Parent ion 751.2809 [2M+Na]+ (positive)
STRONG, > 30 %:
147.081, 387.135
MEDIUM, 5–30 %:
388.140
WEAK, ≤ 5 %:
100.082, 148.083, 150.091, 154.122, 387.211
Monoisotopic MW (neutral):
364.1457
Elemental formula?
C18H24N2O4S
The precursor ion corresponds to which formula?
C36H48N4NaO8S2+
Identify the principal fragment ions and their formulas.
147.081 C10H11O+
Sum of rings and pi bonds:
8
Proposed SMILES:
NC(=O)C1C2CCCC2CN1S(=O)(=O)CCc1ccc2c(c1)CCO2
Which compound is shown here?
2-[2-(2,3-dihydro-1-benzofuran-5-yl)ethanesulfonyl]-octahydrocyclopenta[c]pyrrole-1-carboxamide
Instrument:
Bruker timsTOF Pro 2
Energy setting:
60 eV
Collision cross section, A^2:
269.4
